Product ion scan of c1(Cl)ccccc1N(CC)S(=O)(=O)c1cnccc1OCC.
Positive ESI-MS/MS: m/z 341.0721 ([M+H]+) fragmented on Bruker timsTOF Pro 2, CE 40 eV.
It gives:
picco 140.0269 int. 1.00 / picco 155.0502 int. 0.41 / picco 154.0420 int. 0.05 / picco 95.0370 int. 0.03 / picco 185.0717 int. 0.03 / picco 221.0480 int. 0.03 / picco 199.0877 int. 0.02
